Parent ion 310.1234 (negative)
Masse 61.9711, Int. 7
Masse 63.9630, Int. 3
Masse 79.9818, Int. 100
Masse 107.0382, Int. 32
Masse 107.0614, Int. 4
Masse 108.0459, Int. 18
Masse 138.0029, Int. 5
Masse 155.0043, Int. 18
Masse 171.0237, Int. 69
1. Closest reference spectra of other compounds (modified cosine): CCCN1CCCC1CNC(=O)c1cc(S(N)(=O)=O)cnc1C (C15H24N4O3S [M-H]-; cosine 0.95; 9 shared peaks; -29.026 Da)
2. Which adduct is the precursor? [M-H]-
3. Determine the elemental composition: C14H21N3O3S
4. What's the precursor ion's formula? C14H20N3O3S-
5. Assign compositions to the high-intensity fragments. 171.0237 C6H7N2O2S-; 155.0043 C6H5NO2S-; 138.0029 C6H4NOS-; 107.0614 C6H7N2-; 79.9818 H2NO2S-; 63.9630 O2S-; 61.9711 NOS-
6. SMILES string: Cc1ncc(S(N)(=O)=O)cc1C(=O)NCC1(C(C)C)CC1
7. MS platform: Bruker timsTOF Pro 2
8. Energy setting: 40 eV
9. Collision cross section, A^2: 181.3
